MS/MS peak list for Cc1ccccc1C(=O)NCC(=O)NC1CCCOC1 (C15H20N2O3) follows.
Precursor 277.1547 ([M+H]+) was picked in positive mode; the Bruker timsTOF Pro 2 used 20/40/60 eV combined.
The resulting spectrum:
- +++ (30-100%): 91.0544 [C7H7+] / 119.0494 [C8H7O+]
- ++ (5-30%): 102.0914 [C5H12NO+] / 176.0712 [C10H10NO2+]
- + (0-5%): 65.0390 [C5H5+] / 85.0653 [C5H9O+] / 277.1538 [C15H21N2O3+]
CCS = 168.4
